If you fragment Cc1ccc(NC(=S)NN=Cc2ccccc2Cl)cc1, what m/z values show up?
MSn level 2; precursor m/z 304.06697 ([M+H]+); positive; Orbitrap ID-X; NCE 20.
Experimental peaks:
(108.08058,999)
(132.06799,35)
(133.07581,116)
(138.01033,221)
(140.02597,223)
(155.03677,132)
(196.99315,322)
(270.07901,70)
(304.06659,426)
